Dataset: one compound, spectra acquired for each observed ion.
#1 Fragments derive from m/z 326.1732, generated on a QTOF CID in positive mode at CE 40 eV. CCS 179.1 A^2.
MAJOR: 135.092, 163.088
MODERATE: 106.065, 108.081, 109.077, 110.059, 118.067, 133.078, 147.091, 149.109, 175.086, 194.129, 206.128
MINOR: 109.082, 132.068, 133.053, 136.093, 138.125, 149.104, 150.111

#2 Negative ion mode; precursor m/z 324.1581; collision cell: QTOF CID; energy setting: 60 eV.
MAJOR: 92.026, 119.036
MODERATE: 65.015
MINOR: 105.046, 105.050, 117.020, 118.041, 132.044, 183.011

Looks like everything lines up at 325.1659 from 326.1732 as [M+H]+, 325.1654 from 324.1581 as [M-H]- neutral.
1. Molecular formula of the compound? C16H19N7O
2. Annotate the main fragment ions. from the [M-H]- precursor, 119.036 C5H3N4-; 117.020 C5HN4-; 92.026 C4H2N3-
3. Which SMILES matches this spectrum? Cc1c(C2C(CNc3cnc(C#N)cn3)CC(=O)N2C)cnn1C
